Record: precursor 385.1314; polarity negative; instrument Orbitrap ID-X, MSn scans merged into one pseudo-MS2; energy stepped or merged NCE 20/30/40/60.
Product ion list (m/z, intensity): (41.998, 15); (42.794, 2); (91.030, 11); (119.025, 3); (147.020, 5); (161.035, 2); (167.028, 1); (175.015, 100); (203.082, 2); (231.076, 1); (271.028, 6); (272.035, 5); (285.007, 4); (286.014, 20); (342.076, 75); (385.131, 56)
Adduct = [M-H]-
Neutral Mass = 386.1397
Formula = C21H23ClN2O3
Diagnostic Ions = 41.998 = cyanate
Groups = amide, lactam, benzene ring, aryl chloride
Smiles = CCCN1C(=O)C(C)(C)COc2ccc(NC(=O)c3ccc(Cl)cc3)cc21
